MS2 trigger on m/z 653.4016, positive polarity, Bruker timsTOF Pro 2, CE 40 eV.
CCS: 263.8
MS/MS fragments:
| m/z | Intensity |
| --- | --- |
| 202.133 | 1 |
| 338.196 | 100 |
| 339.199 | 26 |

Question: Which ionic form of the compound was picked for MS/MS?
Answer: [2M+Na]+
Question: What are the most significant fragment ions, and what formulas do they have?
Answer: 338.196 C17H25N5NaO+
Question: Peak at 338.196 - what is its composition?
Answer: C17H25N5NaO+
Question: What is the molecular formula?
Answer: C17H25N5O
Question: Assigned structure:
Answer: CCCc1cc(C(=O)N2CCCCC2Cn2cc(C)cn2)[nH]n1
